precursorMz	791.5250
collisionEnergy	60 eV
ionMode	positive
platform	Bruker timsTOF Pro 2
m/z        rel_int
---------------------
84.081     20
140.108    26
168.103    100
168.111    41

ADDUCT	[2M+H]+
FORMULA	C24H33N3O2
SMILES	c1(C2CCN(C(=O)C3CCCCN3C(=O)CC)CC2)c[nH]c2c(CC)cccc12
NAME	1-{2-[4-(7-ethyl-1H-indol-3-yl)piperidine-1-carbonyl]piperidin-1-yl}propan-1-one
